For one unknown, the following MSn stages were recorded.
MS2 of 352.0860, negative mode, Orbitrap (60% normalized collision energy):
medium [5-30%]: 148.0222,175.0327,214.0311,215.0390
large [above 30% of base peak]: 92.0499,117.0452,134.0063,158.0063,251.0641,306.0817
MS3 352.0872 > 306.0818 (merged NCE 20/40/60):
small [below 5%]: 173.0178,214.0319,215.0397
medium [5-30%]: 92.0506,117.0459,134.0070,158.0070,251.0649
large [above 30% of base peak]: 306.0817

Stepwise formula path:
C17H14N5O2S- -(CH2O2)-> C16H12N5S-
What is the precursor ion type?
[M+HCOO]-
Which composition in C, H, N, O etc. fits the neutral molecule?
C16H13N5S
Structure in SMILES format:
Nc1[nH]nc(Nc2ccccc2)c1-c1nc2ccccc2s1
